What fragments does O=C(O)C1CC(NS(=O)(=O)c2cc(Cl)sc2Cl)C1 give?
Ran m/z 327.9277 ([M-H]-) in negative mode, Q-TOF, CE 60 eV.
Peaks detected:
# + up to 5%
80.9803 [C4HS-]; 128.9448
# ++ 5 to 30%
77.9659 [NO2S-]; 93.9757
# +++ over 30%
114.9412 [C4ClS-]
CCS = 161.7
